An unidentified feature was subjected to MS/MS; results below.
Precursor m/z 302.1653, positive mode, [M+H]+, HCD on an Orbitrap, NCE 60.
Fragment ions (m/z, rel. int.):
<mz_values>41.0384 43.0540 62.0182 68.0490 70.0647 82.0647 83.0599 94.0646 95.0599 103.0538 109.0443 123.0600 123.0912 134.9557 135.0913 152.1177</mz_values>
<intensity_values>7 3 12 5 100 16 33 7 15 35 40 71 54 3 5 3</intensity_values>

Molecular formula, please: C17H20FN3O
Which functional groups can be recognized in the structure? amide, benzene ring, imidazole, aryl fluoride
What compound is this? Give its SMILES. Cc1nccn1CC1CN(C(=O)CCc2ccccc2F)C1
